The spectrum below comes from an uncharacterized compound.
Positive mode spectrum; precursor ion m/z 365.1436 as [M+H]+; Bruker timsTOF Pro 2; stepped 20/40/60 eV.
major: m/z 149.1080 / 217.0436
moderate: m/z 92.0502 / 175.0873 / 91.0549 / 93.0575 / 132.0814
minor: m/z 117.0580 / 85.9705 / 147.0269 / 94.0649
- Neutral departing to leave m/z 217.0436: C9H12N2
- Any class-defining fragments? 91.0549 = benzyl/tropylium
- What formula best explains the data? C20H20N4OS
- Calc. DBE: 13
- Proposed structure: O=C(Nc1ncc(Cc2ccccc2)s1)N(Cc1ccccn1)C1CC1
